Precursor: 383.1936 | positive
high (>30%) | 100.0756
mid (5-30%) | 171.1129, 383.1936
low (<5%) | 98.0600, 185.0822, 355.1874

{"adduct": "[M+H]+", "candidate_formulas": "C18H22N8O2 (-0.7 ppm), C15H26ClF3N6 (+1.0 ppm), C20H31ClN2OS (+4.6 ppm), C16H27N6O3P (-5.0 ppm); 36 CHNOPSFCl formulas within 5 ppm", "formula": "C18H22N8O2", "fragments": "171.1129 C8H15N2O2+; 100.0756 C5H10NO+", "smiles": "O=C(CN1CCOCC1)N1CCN(c2nc3ccccc3n3nnnc23)CC1", "instrument": "Orbitrap ID-X", "collision_energy": "20% (normalized)"}
